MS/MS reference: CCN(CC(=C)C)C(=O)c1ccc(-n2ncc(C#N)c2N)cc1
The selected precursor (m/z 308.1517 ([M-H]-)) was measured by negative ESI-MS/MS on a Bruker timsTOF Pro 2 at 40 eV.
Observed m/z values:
No.,m/z,相対強度 [%]
1,90.010,100
2,182.060,25
3,116.038,9
4,242.130,7
5,238.073,7
6,308.151,4
7,172.052,3
8,252.089,3
9,64.006,3
10,144.033,2
